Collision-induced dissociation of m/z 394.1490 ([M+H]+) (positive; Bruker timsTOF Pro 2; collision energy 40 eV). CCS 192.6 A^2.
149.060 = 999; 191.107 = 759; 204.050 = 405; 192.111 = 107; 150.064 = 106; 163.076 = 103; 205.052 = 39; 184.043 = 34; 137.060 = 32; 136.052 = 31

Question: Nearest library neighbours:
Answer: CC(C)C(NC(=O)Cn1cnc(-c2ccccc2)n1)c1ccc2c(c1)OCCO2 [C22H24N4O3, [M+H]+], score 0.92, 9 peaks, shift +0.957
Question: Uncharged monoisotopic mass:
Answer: 393.1413
Question: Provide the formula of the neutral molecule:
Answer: C18H18F3N5O2
Question: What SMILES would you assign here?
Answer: n1nc(C(F)(F)F)n2nc(NC(c3ccc4c(c3)OCCO4)C(C)C)ccc12
